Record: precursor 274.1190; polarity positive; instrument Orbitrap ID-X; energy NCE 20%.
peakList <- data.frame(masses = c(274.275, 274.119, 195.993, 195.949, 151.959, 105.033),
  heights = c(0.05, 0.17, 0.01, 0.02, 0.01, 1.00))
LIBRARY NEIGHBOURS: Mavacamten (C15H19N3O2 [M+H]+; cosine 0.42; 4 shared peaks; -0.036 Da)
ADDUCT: [M+H]+
FORMULA: C14H15N3O3
PRECURSOR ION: C14H16N3O3+
SMILES: O=C(c1ccccc1)N1CCC(c2n[nH]c(=O)o2)CC1
